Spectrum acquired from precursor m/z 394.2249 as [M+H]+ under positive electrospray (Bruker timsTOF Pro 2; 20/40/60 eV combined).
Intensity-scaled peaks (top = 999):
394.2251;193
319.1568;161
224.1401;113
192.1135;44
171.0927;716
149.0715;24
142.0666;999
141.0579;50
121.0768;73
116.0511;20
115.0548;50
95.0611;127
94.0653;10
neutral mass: 393.2165
precursor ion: C22H28N5O2+
formula: C22H27N5O2
rdbe: 12
groups: lactam; methoxy; secondary amine; benzene ring; pyridine; pyrazole
smiles: COCCN1C(=O)CC(CNCc2ccc3ncccc3c2)C1c1cnn(C)c1
